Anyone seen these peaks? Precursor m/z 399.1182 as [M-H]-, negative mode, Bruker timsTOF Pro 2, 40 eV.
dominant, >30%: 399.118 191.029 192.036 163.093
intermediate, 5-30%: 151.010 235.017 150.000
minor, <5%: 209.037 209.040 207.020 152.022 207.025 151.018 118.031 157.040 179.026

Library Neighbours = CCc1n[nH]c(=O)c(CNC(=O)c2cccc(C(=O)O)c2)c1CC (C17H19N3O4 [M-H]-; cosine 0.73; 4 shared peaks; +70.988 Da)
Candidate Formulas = C12H25Cl2F3N4O3 (-0.3 ppm), C21H21FN2O3S (-0.5 ppm), C14H26F5O3PS (-1.4 ppm), C17H25N2O5PS (+8.2 ppm), C18H25FN2O3S2 (-9.0 ppm); 172 CHNOPSFCl formulas within 10 ppm
Formula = C21H21FN2O3S
Precursor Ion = C21H20FN2O3S-
Fragments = 235.017 C10H7N2O3S-; 192.036 C9H8N2OS-; 191.029 C9H7N2OS-; 163.093 C11H12F-
Name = {5,6-dimethyl-4-oxo-3H,4H-thieno[2,3-d]pyrimidin-2-yl}methyl 1-(2-fluorophenyl)cyclopentane-1-carboxylate
Smiles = Cc1sc2nc(COC(=O)C3(c4ccccc4F)CCCC3)[nH]c(=O)c2c1C
